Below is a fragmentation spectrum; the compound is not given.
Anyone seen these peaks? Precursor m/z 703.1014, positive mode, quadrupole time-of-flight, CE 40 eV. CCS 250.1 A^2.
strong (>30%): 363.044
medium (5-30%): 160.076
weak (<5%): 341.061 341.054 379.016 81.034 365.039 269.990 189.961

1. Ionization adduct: [2M+Na]+
2. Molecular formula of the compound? C14H16N2O4S2
3. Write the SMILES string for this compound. O=C(NCc1ccoc1)c1sccc1S(=O)(=O)N1CCCC1
